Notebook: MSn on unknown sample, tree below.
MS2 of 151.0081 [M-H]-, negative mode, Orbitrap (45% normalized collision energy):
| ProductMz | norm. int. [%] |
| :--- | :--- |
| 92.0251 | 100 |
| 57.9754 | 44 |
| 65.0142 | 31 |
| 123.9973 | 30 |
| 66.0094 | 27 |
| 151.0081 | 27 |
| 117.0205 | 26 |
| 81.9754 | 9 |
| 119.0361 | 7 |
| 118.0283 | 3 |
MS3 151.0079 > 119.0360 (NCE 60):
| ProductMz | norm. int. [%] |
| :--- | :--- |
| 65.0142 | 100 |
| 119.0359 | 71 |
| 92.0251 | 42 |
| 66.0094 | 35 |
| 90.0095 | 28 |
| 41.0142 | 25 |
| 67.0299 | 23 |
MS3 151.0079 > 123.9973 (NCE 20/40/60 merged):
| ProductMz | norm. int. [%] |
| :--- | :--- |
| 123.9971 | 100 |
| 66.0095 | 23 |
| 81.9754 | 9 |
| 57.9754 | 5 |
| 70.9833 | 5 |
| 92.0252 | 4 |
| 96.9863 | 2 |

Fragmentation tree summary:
C5H3N4S- -(S)-> C5H3N4-
C5H3N4S- -(CHN)-> C4H2N3S-
1. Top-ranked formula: C5H4N4S
2. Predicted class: Imidazopyrimidines / Purines and purine derivatives
3. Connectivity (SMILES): Sc1ncnc2nc[nH]c12
4. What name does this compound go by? mercaptopurine
